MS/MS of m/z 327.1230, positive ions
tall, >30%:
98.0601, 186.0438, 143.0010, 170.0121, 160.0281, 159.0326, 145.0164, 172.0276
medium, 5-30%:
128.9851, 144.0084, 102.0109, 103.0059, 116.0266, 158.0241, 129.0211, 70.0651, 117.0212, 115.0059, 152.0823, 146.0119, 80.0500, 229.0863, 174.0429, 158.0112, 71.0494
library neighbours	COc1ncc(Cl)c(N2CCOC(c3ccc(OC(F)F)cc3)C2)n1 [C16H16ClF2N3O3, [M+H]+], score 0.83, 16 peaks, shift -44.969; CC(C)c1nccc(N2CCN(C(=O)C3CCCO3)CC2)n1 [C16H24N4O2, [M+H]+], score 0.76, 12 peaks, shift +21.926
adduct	[M+H]+
candidate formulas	C10H12F2N10O (-2.0 ppm), C14H19ClN4O3 (+3.5 ppm), C12H21ClF2N4S (+4.2 ppm), C16H22O5S (-9.4 ppm); 65 CHNOPSFCl formulas within 10 ppm
formula	C14H19ClN4O3
groups	amide, methoxy, piperazine, pyrimidine, aryl chloride
smiles	COc1ncc(Cl)c(N2CCN(C(=O)C3CCCO3)CC2)n1
instrument	Bruker timsTOF Pro 2
collision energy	60 eV
ccs	171.9
